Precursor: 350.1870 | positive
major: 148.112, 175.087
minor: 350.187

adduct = [M+H]+
formula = C21H23N3O2
fragments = 175.087 C10H11N2O+; 148.112 C10H14N+
rdbe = 12
smiles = C1(C)CCc2ccccc2N1C(=O)CNc1ccc2c(c1)C(=O)NCC2
name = 7-{[2-(2-methyl-1,2,3,4-tetrahydroquinolin-1-yl)-2-oxoethyl]amino}-1,2,3,4-tetrahydroisoquinolin-1-one
instrument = Orbitrap ID-X
collision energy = NCE 20%
